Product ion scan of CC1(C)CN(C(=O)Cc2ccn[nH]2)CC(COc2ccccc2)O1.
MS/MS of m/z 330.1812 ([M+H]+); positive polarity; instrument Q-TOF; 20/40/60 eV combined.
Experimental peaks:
**minor (0-5%)** 86.0972 [C5H12N+]; 103.0549 [C8H7+]; 163.0873 [C9H11N2O+]
**intermediate (5-30%)** 77.0392 [C6H5+]; 79.0547 [C6H7+]; 84.0814 [C5H10N+]; 105.0704 [C8H9+]; 107.0499 [C7H7O+]; 109.0402 [C5H5N2O+]; 110.0970 [C7H12N+]; 128.1075 [C7H14NO+]; 133.0654 [C9H9O+]; 135.0901; 204.1390 [C13H18NO+]; 236.1401 [C12H18N3O2+]; 258.1243 [C14H16N3O2+]
**dominant (30-100%)** 81.0452 [C4H5N2+]; 222.1495 [C13H20NO2+]; 312.1715 [C18H22N3O2+]; 330.1821 [C18H24N3O3+]
CCS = 183.8
